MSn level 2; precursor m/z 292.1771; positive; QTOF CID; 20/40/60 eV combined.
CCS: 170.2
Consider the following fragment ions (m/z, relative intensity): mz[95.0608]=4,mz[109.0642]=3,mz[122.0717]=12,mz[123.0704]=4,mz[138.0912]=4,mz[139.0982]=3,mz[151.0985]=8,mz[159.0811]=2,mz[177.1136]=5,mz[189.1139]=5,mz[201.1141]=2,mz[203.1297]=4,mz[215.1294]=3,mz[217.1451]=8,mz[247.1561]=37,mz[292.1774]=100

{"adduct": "[M+H]+", "formula": "C14H21N5O2", "smiles": "CN(C)c1nccc(N2CC3COCCC3(C(N)=O)C2)n1", "name": "(3aR,7aR)-2-[2-(dimethylamino)pyrimidin-4-yl]-octahydropyrano[3,4-c]pyrrole-7a-carboxamide"}
